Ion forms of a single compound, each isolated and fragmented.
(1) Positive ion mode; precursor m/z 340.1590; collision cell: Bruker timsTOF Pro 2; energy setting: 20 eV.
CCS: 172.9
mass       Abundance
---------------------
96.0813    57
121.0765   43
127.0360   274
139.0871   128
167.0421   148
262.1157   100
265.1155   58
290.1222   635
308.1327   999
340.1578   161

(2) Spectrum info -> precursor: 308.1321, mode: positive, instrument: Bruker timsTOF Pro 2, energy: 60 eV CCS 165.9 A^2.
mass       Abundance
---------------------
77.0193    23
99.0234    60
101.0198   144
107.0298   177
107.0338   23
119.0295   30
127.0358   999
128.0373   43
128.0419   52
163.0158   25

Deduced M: 339.1517 from 340.1590 as [M+H]+; 339.1510 from 308.1321 as [M+H-CH3OH]+.
{"formula": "C15H19F2N5O2", "fragments": "from the [M+H-CH3OH]+ precursor, 127.0358 C7H5F2+", "smiles": "COC1(CO)CCN(c2nnnn2Cc2cc(F)ccc2F)CC1"}
